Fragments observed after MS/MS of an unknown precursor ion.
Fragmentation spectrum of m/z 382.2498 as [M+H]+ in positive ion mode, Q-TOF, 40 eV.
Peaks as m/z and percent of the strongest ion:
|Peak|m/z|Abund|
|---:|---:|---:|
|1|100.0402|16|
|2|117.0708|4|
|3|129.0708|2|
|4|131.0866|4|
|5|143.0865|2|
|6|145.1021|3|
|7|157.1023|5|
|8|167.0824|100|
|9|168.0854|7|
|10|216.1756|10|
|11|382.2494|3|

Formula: C23H31N3O2
Rdbe: 10
Smiles: CC(C)c1nnc(CCC(=O)N2CCCC3(CCCCc4ccccc43)C2)o1
